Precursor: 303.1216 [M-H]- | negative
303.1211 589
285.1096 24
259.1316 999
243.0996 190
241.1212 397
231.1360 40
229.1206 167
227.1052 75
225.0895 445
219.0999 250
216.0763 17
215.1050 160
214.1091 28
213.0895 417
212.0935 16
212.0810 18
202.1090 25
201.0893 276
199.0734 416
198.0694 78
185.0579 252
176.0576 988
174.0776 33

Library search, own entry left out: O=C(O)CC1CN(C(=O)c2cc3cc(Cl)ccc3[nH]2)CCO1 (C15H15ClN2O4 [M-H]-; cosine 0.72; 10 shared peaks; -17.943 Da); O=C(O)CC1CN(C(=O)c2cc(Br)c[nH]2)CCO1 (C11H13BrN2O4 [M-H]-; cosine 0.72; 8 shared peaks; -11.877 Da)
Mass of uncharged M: 304.1284
Which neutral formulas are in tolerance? C13H16N6O3 (+1.6 ppm), C11H18F2N6S (+2.3 ppm), C18H18F2O2 (+4.6 ppm), C13H19ClF2N4 (+7.4 ppm); 37 CHNOPSFCl formulas within 10 ppm
Which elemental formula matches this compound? C13H16N6O3
Precursor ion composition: C13H15N6O3-
Can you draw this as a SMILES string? Nc1c(N2CCOC(CC(=O)O)C2)ncnc1-n1cccn1
Instrument: Bruker timsTOF Pro 2
Energy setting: 20 eV
CCS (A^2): 173.2
